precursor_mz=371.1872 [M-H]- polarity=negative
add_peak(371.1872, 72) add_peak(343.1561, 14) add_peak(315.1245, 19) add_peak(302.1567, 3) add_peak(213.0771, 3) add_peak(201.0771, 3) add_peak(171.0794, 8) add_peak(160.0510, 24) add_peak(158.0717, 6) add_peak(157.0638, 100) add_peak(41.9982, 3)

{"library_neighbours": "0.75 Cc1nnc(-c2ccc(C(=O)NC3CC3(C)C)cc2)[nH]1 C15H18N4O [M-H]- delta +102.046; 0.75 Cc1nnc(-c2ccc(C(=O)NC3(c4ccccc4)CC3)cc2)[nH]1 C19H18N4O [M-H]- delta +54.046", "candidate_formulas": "C15H28N6O3S (+0.3 ppm), C23H24N4O (-1.4 ppm), C13H30FN4O5P (+1.9 ppm), C16H30F2O7 (-4.0 ppm); 31 CHNOPSFCl formulas within 5 ppm", "formula": "C23H24N4O", "fragments": "343.1561 C21H19N4O-, 315.1245 C19H15N4O-, 213.0771 C11H9N4O-, 201.0771 C10H9N4O-, 158.0717 C9H8N3-, 157.0638 C9H7N3-, 41.9982 CNO-", "diagnostic_ions": "41.9982 = cyanate", "rdbe": "14", "smiles": "Cc1nc(-c2ccc(C(=O)N3C4CCC3CC(c3ccccc3)C4)cc2)n[nH]1", "instrument": "Orbitrap ID-X", "collision_energy": "60% (normalized)"}
